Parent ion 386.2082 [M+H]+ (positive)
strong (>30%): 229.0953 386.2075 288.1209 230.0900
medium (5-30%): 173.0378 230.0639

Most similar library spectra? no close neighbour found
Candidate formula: C21H27N3O4
Main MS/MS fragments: 229.0953 C13H13N2O2+
Candidate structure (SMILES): C1CCN(C(=O)c2ccccc2-c2nc(C(C)(C)C)no2)CC1CCC(=O)O
So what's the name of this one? 3-{1-[2-(3-tert-butyl-1,2,4-oxadiazol-5-yl)benzoyl]piperidin-3-yl}propanoic acid
Instrument: Bruker timsTOF Pro 2
Energy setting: 20 eV
Collision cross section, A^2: 188.4
